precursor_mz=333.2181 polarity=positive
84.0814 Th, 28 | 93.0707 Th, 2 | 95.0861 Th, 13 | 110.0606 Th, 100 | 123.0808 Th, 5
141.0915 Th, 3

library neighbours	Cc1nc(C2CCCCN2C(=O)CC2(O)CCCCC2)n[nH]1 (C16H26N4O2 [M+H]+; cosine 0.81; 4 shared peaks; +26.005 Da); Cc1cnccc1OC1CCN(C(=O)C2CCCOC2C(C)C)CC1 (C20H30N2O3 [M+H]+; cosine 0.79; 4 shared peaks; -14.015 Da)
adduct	[M+H]+
formula	C19H28N2O3
diagnostic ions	84.0814 = tetrahydropyridinium (piperidine type)
name	1-{4-[(3-methylpyridin-4-yl)oxy]piperidin-1-yl}-3-(oxan-4-yl)propan-1-one
smiles	Cc1cnccc1OC1CCN(C(=O)CCC2CCOCC2)CC1
instrument	Bruker timsTOF Pro 2
collision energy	40 eV
ccs	188.8
